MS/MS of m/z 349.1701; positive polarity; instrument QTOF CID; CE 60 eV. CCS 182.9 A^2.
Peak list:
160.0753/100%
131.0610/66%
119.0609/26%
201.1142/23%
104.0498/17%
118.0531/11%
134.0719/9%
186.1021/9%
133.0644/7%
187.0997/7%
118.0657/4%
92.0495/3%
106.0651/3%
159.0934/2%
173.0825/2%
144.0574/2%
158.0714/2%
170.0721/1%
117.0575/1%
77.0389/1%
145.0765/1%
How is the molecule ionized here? [M+H]+. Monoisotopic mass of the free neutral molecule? 348.1620. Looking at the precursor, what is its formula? C17H25N4O2S+. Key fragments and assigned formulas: 201.1142 C11H13N4+; 186.1021 C11H12N3+; 92.0495 C6H6N+. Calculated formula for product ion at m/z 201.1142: C11H13N4+. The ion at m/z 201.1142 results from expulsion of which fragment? C6H12O2S. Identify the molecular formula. C17H24N4O2S. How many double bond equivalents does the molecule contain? 8. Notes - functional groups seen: aniline nitrogen; sulfonamide; benzene ring. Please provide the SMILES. CC(C)n1cnnc1-c1ccccc1NS(=O)(=O)CC1CCCC1.
